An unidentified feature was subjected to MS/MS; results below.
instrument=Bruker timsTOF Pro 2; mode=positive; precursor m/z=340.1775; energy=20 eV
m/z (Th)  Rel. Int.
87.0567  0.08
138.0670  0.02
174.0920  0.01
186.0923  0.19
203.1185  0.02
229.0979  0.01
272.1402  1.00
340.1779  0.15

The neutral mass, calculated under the [M+H]+ assumption, is 340.1775 - 1.0073 = 339.1702 Da.
Neutral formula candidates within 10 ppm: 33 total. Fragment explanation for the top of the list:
C15H22FN5O3 -1.3 ppm, 100%
C9H23FN9O2P +1.7 ppm, 100%
C18H21N5O2 +2.1 ppm, 100%
C16H26N3O3P -2.8 ppm, 99%
C11H26N5O5P +9.0 ppm, 99%
Candidate C18H21N5O2 preferred (+2.1 ppm, RDBE 11); candidates such as C15H22FN5O3 achieve the same coverage only with more heteroatom kinds.
Assigned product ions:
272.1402 C15H18N3O2+, loss of C3H4N2
186.0923 C12H12NO+, loss of C6H10N4O
87.0567 C3H7N2O+, loss of C15H15N3O
Substructure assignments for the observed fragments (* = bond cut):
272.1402 *CCNC(=O)NCCc1coc(-c2ccc(C)cc2)n1
186.0923 *CCc1coc(-c2ccc(C)cc2)n1
Identity: 1-[2-(1H-imidazol-1-yl)ethyl]-3-{2-[2-(4-methylphenyl)-1,3-oxazol-4-yl]ethyl}urea, C18H21N5O2, structure Cc1ccc(-c2nc(CCNC(=O)NCCn3ccnc3)co2)cc1.
